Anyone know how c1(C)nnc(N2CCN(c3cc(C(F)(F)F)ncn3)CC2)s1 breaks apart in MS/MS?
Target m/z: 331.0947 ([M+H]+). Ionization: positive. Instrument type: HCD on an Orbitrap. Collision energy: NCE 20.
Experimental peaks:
142.043,4(C5H8N3S+) 190.058,11(C7H7F3N3+) 216.074,3(C9H9F3N3+) 331.094,100(C12H14F3N6S+)
